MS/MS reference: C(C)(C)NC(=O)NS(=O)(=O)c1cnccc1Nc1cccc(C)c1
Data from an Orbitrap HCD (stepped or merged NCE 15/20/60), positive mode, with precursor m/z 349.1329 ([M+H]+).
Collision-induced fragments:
mz,intensity
264.0796,999
183.0914,432
168.0678,378
290.0593,178
182.0835,109
125.0164,96
349.1324,61
230.0505,39
199.0862,36
198.0783,35
191.0634,26
201.0478,25
181.0759,24
219.0583,22
247.0530,22
137.0164,22
